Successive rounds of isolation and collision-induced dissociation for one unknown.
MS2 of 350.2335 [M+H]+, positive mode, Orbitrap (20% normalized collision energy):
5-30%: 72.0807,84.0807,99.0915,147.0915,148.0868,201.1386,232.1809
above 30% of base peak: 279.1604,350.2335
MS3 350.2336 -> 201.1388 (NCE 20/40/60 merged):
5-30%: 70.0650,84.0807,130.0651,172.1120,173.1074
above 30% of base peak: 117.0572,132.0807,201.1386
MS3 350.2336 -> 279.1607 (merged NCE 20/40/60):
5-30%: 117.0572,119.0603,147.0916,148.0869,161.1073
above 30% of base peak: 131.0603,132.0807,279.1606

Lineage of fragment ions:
C21H28N5+ -(C8H11N3)-> C13H17N2+
C21H28N5+ -(C4H9N)-> C17H19N4+
Top-ranked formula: C21H27N5. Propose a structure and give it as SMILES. NCCCCN(Cc1nc2ccccc2[nH]1)C1CCCc2cccnc21.
